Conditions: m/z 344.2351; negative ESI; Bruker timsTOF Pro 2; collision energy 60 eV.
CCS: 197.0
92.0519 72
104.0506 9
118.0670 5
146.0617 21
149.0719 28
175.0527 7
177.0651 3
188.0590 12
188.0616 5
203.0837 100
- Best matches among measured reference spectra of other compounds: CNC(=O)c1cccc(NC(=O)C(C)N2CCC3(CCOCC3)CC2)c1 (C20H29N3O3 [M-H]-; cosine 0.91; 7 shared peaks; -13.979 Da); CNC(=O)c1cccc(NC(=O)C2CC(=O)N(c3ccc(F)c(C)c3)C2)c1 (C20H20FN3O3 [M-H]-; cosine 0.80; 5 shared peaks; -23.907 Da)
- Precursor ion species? [M-H]-
- Deduce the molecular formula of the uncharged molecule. C20H31N3O2
- Groups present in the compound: amide, tertiary amine, benzene ring
- Give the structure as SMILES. C1(C(C)C)CCCN(C(C)C(=O)Nc2cccc(C(=O)NC)c2)CC1
- Name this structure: N-methyl-3-{2-[4-(propan-2-yl)azepan-1-yl]propanamido}benzamide
